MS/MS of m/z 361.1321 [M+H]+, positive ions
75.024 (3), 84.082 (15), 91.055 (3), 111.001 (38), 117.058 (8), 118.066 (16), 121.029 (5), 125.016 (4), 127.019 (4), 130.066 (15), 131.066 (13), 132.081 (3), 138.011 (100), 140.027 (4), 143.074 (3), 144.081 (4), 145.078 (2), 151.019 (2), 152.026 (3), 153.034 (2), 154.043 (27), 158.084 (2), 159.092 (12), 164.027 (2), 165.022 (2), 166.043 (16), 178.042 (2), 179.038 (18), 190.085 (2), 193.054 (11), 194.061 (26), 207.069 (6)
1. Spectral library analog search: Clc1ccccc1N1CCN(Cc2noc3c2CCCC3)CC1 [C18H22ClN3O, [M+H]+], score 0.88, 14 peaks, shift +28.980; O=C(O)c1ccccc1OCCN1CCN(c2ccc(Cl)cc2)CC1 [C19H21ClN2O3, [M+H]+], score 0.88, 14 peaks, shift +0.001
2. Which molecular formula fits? C19H21ClN2O3
3. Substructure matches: carboxylic acid; tertiary amine; aniline nitrogen; benzene ring; piperazine; aryl chloride
4. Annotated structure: O=C(O)c1ccccc1OCCN1CCN(c2ccccc2Cl)CC1
5. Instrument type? Bruker timsTOF Pro 2
6. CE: 60 eV
7. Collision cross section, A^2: 183.7
